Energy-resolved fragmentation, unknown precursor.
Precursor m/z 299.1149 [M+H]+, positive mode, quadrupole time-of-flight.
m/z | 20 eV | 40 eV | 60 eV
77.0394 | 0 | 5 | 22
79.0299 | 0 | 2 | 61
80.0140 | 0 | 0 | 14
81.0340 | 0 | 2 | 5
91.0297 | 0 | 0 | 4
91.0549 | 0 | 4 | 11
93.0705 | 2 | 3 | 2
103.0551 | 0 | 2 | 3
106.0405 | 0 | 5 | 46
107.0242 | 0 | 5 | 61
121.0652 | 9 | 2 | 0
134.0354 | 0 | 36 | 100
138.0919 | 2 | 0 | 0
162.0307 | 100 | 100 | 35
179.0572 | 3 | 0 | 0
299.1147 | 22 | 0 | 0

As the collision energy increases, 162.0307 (C7H4N3O2+) gives way to 134.0354 (C6H4N3O+) as the dominant ion.
Q: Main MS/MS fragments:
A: 162.0307 C7H4N3O2+; 134.0354 C6H4N3O+; 106.0405 C5H4N3+; 91.0549 C7H7+; 80.0140 C4H2NO+; 77.0394 C6H5+
Q: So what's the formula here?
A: C15H14N4O3
Q: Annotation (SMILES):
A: O=C(c1cnc2[nH]c(=O)[nH]c2c1)N1CC(Cc2ccoc2)C1
